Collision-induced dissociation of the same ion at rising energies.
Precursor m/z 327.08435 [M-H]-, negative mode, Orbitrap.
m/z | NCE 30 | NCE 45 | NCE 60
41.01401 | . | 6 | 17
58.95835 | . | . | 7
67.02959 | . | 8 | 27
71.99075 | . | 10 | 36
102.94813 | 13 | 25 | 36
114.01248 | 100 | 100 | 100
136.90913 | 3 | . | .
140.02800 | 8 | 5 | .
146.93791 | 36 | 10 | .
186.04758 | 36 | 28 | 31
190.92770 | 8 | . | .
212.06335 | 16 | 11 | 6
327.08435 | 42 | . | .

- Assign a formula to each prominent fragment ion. 114.01248 C3H4N3S-; 67.02959 C3H3N2-
- Top-ranked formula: C12H14F2N6OS
- Can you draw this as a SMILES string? Cc1nsc(N2CCN(c3nc(C(F)F)cc(=O)[nH]3)CC2)n1
